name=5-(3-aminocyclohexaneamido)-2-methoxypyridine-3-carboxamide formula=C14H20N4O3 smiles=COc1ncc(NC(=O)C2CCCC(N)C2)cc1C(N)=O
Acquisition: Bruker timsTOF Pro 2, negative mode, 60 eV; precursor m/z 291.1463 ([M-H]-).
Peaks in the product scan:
large, 30-100% at m/z 135.020 [C6H3N2O2-].
medium, 5-30% at m/z 178.024 [C7H4N3O3-],151.038,107.024 [C5H3N2O-].
